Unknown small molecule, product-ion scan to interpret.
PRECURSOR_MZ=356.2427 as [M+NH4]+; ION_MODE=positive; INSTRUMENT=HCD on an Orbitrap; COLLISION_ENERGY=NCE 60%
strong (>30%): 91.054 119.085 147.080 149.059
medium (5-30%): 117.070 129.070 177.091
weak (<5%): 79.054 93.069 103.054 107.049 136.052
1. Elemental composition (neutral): C19H30O5
2. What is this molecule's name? Piperonyl butoxide
3. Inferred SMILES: CCCCOCCOCCOCc1cc2c(cc1CCC)OCO2
